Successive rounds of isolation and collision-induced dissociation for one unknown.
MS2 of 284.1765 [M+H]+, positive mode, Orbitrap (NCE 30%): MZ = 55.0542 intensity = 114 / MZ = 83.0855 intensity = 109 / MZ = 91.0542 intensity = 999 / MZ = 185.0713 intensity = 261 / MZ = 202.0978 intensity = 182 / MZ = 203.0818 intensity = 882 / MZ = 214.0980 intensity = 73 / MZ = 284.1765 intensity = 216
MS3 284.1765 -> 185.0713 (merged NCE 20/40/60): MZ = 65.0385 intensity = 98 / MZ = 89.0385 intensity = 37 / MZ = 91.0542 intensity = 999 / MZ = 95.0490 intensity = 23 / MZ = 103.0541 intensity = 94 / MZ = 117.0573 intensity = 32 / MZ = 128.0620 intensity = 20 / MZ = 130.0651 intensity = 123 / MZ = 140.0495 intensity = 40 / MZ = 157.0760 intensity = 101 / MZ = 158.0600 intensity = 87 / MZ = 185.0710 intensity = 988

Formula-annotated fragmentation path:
C17H22N3O+ -(C6H13N)-> C11H9N2O+
Question: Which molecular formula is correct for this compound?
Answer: C17H21N3O
Question: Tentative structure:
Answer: CC1(C)CCCN1C(=O)c1ccn(Cc2ccccc2)n1
